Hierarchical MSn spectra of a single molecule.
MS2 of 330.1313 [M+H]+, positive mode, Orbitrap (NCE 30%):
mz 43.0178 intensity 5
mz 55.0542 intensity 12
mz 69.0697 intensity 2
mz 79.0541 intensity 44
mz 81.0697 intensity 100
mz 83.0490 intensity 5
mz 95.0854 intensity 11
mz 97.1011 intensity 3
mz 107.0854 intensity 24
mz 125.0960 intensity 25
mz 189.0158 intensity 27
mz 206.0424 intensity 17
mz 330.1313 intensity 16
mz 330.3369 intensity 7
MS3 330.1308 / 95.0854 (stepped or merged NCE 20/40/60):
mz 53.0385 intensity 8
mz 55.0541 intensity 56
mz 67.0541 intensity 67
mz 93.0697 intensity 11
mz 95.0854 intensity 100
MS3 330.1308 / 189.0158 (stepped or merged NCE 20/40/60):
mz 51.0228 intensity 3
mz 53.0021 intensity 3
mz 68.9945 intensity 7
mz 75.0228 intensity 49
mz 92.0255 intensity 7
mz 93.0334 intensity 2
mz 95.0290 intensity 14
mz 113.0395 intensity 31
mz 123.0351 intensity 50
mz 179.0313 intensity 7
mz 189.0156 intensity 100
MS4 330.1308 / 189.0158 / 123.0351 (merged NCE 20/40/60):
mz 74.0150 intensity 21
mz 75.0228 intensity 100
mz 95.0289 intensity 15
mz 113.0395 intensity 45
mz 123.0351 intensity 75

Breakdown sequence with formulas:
C16H19F3NO3+, minus C9H8F3NO3 gives C7H11+
C16H19F3NO3+, minus C8H15NO gives C8H4F3O2+
formula: C16H18F3NO3
smiles: O=C(NC1CCC12CCOCC2)c1cccc(OC(F)(F)F)c1
